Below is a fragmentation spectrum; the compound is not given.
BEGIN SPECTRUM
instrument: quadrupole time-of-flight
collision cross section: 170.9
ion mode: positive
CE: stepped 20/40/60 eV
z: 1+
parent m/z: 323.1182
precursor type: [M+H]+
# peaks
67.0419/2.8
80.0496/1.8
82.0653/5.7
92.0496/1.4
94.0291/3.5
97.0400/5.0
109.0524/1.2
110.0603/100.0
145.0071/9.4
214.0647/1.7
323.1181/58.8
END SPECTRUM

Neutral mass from [M+H]+: 323.1182 - 1.0073 = 322.1109 Da.
Taking C14H18N4O3S from the 60 candidates at 10 ppm (+3.0 ppm error, RDBE 8).
Fragment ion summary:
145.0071 C4H5N2O2S+, loss of C10H14N2O
110.0603 C6H8NO+, loss of C8H11N3O2S
94.0291 C5H4NO+, loss of C9H15N3O2S
82.0653 C5H8N+, loss of C9H11N3O3S
Our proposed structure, Cc1ccc(OC2CCN(S(=O)(=O)c3ccnn3C)C2)cn1, matches the formula C14H18N4O3S.
